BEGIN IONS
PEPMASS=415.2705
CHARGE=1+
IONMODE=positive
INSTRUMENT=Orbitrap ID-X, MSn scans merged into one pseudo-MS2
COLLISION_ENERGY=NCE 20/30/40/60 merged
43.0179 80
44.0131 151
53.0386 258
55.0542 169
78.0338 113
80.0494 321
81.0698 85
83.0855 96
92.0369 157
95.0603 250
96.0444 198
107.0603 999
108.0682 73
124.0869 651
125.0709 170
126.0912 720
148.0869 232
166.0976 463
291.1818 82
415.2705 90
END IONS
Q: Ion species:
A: [M+H]+
Q: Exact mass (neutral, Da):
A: 414.2631
Q: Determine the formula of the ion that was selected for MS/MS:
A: C23H35N4O3+
Q: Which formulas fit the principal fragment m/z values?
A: 166.0976 C8H12N3O+, 126.0912 C7H12NO+, 124.0869 C6H10N3+, 107.0603 C6H7N2+, 80.0494 C5H6N+
Q: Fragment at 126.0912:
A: C7H12NO+
Q: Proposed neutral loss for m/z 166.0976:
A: C15H23NO2
Q: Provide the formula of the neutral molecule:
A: C23H34N4O3
Q: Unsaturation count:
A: 9
Q: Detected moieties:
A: amide, pyridine
Q: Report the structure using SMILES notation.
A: O=C(NCc1ccc(NC(C)=O)nc1)C1CCC(NC(=O)CC2CCCCC2)CC1
